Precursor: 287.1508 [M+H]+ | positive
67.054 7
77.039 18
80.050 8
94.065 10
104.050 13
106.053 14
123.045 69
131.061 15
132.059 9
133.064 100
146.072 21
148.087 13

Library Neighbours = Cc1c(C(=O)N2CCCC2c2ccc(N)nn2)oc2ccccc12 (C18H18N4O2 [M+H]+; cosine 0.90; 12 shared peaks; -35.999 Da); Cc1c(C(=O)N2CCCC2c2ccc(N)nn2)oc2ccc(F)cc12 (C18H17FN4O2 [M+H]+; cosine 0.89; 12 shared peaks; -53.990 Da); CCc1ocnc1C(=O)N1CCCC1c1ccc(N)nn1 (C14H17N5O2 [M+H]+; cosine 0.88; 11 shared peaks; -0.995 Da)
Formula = C15H18N4O2
Fragments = 148.087 C8H10N3+, 146.072 C8H8N3+, 131.061 C8H7N2+, 123.045 C7H7O2+, 106.053 C6H6N2+, 104.050 C7H6N+, 94.065 C6H8N+, 77.039 C6H5+
Smiles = Cc1cc(C)c(C(=O)N2CCCC2c2ccc(N)nn2)o1
Instrument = Bruker timsTOF Pro 2
Collision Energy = 60 eV
Ccs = 167.4
